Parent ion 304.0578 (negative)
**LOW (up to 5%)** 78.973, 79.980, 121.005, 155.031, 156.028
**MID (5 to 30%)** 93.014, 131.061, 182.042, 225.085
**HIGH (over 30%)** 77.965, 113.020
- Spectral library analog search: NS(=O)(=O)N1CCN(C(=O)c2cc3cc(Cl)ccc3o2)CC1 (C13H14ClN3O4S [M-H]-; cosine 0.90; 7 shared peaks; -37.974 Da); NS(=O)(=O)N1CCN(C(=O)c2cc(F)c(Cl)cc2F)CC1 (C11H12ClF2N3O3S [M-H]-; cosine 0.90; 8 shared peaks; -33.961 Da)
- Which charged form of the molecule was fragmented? [M-H]-
- Which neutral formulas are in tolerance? C11H13F2N3O3S (+1.7 ppm), C16H16ClNOS (+3.2 ppm), C14H12FN3O2S (+5.4 ppm), C9H10F3N7S (-6.5 ppm), C12H14F2NO4P (+7.3 ppm); 58 CHNOPSFCl formulas within 10 ppm
- Which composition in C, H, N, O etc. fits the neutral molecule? C11H13F2N3O3S
- Precursor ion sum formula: C11H12F2N3O3S-
- Fragmentation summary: 225.085 C11H11F2N2O-; 182.042 C9H6F2NO-; 113.020 C6H3F2-; 93.014 C6H2F-; 77.965 NO2S-
- Write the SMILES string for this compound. Fc1cc(C(=O)N2CCN(S(N)(=O)=O)CC2)ccc1F
- MS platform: Bruker timsTOF Pro 2
- Energy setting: 40 eV
- Collision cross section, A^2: 170.9
